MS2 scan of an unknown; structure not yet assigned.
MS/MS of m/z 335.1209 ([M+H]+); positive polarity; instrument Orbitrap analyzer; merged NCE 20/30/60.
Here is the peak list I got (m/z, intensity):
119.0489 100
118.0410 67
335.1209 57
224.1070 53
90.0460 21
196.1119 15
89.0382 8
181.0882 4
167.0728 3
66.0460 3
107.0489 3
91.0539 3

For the [M+H]+ case the neutral comes to 335.1209 - 1.0073 = 334.1136 Da.
Formula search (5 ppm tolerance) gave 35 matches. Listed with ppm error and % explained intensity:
C10H16F2N8OS +0.1 ppm, 100%
C20H18N2OS -1.1 ppm, 100%
C17H16F2N2O3 +2.2 ppm, 100%
Fragment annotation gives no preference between C20H18N2OS and C17H16F2N2O3; C20H18N2OS is the formula (-1.1 ppm, RDBE 13).
Which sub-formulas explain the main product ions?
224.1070 C15H14NO+, loss of C5H5NS
196.1119 C14H14N+, loss of C6H5NOS
181.0882 C13H11N+, loss of C7H8NOS
119.0489 C8H7O+, loss of C12H12N2S
118.0410 C8H6O+, loss of C12H13N2S
90.0460 C7H6+, loss of C13H13N2OS
89.0382 C7H5+, loss of C13H14N2OS
So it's Cc1ccc(NC(=O)c2ccc(CSc3ccccn3)cc2)cc1, which fits C20H18N2OS.
